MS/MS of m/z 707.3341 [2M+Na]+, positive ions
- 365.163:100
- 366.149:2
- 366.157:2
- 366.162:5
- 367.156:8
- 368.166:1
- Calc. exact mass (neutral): 342.1726
- Deduce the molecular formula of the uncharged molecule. C15H26N4O3S
- MS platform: Bruker timsTOF Pro 2
- CE: 60 eV
- CCS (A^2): 262.8
